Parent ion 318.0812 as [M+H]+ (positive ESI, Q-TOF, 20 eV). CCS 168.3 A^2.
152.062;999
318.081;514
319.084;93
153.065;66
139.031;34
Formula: C16H13ClFN3O
Fragments: 152.062 C7H7FN3+, 139.031 C8H8Cl+
Smiles: c12cc(F)ccc1nc(NC(=O)CCc1ccccc1Cl)[nH]2
